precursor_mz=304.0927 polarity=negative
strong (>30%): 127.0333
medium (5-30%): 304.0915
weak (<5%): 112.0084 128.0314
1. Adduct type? [M-H]-
2. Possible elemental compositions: C15H16FN3OS (+0.5 ppm), C10H16F5N3S (+4.8 ppm), C8H13F2N9S (+5.6 ppm), C7H17F2N5O4S (+10.0 ppm); 46 CHNOPSFCl formulas within 10 ppm
3. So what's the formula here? C15H16FN3OS
4. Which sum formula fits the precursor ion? C15H15FN3OS-
5. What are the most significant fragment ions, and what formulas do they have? 127.0333 C5H7N2S-
6. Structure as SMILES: c1cc(F)cc2c1C(NC(=O)Nc1nc(C)c(C)s1)CC2
7. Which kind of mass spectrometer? Bruker timsTOF Pro 2
8. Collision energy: 20 eV
9. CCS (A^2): 200.1
